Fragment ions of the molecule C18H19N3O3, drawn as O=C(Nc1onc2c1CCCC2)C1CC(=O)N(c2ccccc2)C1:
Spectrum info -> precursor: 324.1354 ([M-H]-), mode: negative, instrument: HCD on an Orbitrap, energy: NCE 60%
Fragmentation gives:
41.998/66%, 52.019/3%, 66.034/22%, 80.050/4%, 82.066/3%, 92.050/13%, 96.008/3%, 97.016/3%, 98.024/13%, 109.065/6%, 116.050/3%, 137.071/100%, 146.060/5%, 148.076/2%, 186.055/4%, 219.076/3%
